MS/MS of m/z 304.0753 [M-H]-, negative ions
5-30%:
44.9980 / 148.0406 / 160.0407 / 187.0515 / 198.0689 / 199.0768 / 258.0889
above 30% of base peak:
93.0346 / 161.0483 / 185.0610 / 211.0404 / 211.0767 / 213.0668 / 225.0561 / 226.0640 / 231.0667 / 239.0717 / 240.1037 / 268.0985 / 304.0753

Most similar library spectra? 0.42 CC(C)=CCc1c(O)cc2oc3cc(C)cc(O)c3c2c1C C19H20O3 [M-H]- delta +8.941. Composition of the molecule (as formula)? C16H16ClNO3. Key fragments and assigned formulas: 239.0717 C15H11O3-, 225.0561 C14H9O3-, 211.0767 C14H11O2-. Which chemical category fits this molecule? Organoheterocyclic compounds > Benzazepines. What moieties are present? phenol; secondary amine; benzene ring; aryl chloride. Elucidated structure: Oc1ccc(C2CNCCc3c2cc(O)c(O)c3Cl)cc1. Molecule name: fenoldopam. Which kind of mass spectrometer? Orbitrap ID-X. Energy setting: 45% (normalized).
